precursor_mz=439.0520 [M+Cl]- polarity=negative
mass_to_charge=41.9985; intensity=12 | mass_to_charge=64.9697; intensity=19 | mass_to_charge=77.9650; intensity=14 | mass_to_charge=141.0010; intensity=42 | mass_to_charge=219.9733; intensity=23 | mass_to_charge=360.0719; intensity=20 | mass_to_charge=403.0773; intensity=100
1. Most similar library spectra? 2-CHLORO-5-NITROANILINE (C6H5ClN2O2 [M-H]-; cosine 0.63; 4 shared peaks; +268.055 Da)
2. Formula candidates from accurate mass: C9H19Cl2FN10OS (+0.2 ppm), C10H16F4N8OS2 (+0.3 ppm), C14H20N4O6S2 (+0.4 ppm), C11H21N2O12P (-1.5 ppm); 120 CHNOPSFCl formulas within 5 ppm
3. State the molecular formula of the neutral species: C14H20N4O6S2
4. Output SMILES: c1(S(=O)(=O)N2CCN(C(C)C(=O)NC(N)=O)CC2)cc(C(=O)OC)cs1
5. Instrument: Orbitrap ID-X
6. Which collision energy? NCE 15/20/60 merged
